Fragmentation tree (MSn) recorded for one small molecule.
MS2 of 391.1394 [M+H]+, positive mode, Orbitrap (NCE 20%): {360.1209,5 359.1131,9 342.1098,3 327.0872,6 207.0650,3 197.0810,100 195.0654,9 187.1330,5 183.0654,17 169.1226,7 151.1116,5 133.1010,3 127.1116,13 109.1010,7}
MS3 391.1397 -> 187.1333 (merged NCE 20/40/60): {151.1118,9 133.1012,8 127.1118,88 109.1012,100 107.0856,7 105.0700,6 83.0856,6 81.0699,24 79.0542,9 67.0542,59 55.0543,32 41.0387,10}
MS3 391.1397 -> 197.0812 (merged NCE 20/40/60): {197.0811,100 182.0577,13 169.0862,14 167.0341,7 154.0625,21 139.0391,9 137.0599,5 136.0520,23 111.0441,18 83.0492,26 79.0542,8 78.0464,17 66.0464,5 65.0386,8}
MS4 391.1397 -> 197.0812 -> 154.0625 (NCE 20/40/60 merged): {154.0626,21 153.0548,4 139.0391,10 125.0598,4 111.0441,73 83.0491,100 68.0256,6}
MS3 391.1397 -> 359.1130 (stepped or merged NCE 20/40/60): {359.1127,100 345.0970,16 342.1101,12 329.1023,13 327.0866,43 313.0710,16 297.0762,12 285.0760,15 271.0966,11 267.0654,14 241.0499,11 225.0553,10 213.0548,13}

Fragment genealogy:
C20H23O8+ -(C10H10O4)-> C10H13O4+ -(C2H3O)-> C8H10O3+
C20H23O8+ -(CH4O)-> C19H19O7+
- Give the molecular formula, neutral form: C20H22O8
- Structural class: Isoflavonoids / Isoflavanquinones
- Name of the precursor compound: Abruquinone b
- SMILES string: COC1=C(OC)C(=O)C(C2COc3c(cc(OC)c(OC)c3OC)C2)=CC1=O
